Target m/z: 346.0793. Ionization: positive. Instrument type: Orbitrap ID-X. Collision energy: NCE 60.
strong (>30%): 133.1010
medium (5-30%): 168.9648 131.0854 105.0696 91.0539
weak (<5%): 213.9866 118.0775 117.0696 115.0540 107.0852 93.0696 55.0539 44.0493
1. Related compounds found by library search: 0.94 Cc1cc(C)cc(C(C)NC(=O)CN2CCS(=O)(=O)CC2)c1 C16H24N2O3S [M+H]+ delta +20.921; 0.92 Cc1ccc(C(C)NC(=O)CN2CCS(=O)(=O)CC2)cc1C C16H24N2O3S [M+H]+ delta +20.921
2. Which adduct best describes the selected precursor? [M+H]+
3. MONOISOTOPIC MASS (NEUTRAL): 345.0728
4. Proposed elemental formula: C18H20BrNO
5. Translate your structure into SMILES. Cc1ccc(C)c(C(C)NC(=O)Cc2ccc(Br)cc2)c1
